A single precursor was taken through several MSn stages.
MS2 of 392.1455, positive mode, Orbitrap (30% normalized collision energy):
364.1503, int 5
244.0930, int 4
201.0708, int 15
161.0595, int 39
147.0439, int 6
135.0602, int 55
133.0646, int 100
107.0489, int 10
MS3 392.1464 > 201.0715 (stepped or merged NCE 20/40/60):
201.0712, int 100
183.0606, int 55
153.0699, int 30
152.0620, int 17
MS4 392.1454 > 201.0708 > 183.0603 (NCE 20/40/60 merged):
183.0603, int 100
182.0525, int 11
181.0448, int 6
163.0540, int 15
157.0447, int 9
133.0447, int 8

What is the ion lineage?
C24H20F2NO2+ -(C11H10FNO)-> C13H10FO+ -(H2O)-> C13H8F+
Precursor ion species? [M+H-H2O]+
So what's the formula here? C24H21F2NO3
State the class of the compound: Lactams / Beta lactams
Output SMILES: O=C1C(CCC(O)c2ccc(F)cc2)C(c2ccc(O)cc2)N1c1ccc(F)cc1
Which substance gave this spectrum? Ezetimibe
